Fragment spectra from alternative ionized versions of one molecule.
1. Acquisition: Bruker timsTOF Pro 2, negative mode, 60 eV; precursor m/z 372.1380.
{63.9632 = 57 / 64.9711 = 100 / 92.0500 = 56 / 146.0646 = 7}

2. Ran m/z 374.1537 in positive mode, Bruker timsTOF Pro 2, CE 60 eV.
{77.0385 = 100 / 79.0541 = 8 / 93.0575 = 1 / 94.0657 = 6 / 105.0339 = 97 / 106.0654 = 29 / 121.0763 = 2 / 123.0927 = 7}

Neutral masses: 373.1453 from 372.1380 as [M-H]-, 373.1464 from 374.1537 as [M+H]+.
What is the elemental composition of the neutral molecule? C19H23N3O3S. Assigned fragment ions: from the [M+H]+ precursor, 123.0927 C7H11N2+, 106.0654 C7H8N+, 105.0339 C7H5O+, 79.0541 C6H7+, 77.0385 C6H5+. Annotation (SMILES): Cc1ccc(CNS(=O)(=O)C2CCCN(C(=O)c3ccccc3)C2)cn1.
